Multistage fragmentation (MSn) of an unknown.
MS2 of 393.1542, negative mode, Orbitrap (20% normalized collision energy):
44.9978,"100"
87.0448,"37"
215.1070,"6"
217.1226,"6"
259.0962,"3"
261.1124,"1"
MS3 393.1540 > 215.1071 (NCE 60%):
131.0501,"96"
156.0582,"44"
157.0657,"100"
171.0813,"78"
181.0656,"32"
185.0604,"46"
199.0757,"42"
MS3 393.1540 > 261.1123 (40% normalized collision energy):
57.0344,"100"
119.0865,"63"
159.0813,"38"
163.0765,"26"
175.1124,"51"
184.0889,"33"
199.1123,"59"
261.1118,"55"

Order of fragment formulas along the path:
C20H25O8- -(C6H10O6)-> C14H15O2-
C20H25O8- -(C5H8O4)-> C15H17O4-
{"adduct": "[M+HCOO]-", "formula": "C19H24O6", "class": "Lipids and lipid-like molecules > Prenol lipids > Terpene lactones", "np_class": "Terpenoids / Sesquiterpenoids", "smiles": "C=C1C(=O)OC2C=C(C)C(=O)C=CC(C)(O)CC(OC(=O)C(C)C)C12", "name": "tagitinin C", "main_genus": "Tithonia"}
